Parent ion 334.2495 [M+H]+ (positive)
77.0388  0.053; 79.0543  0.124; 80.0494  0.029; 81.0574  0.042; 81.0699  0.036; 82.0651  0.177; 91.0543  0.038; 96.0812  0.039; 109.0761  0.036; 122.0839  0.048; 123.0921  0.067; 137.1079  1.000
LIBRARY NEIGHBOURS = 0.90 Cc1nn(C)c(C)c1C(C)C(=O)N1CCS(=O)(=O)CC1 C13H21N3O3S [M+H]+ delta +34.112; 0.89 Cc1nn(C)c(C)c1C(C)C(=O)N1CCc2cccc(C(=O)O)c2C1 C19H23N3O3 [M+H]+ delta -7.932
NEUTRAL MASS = 333.2416
FORMULA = C19H31N3O2
PRECURSOR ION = C19H32N3O2+
FRAGMENTS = 137.1079 C8H13N2+, 82.0651 C5H8N+, 79.0543 C6H7+
SMILES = C1CCCC12C(NC(=O)C(C)c1c(C)nn(C)c1C)CC2OCC
INSTRUMENT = Bruker timsTOF Pro 2
COLLISION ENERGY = 60 eV
CCS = 193.1
